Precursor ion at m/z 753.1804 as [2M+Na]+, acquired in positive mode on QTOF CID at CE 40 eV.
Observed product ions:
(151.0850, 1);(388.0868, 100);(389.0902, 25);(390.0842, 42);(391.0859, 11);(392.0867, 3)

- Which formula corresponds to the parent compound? C17H20ClN3O2S
- What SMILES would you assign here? Cc1c(CNC(=O)N2CCC(CC(N)=O)C2)sc2ccc(Cl)cc12
- Substance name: 3-(carbamoylmethyl)-N-[(5-chloro-3-methyl-1-benzothiophen-2-yl)methyl]pyrrolidine-1-carboxamide
